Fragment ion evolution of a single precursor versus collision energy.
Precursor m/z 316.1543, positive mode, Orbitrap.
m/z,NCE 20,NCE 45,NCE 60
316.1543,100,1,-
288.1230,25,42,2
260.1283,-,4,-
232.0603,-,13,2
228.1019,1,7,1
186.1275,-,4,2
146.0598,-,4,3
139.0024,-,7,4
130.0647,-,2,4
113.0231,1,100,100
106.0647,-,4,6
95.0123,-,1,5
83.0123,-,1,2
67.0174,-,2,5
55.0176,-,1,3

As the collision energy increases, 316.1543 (C18H22NO4+) gives way to 113.0231 (C5H5O3+) as the dominant ion.
adduct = [M+H]+
fragments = 288.1230 C16H18NO4+; 232.0603 C12H10NO4+; 113.0231 C5H5O3+
formula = C18H21NO4
smiles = c1c(C(=O)Nc2ccc(CCCC)cc2)occ(OCC)c1=O
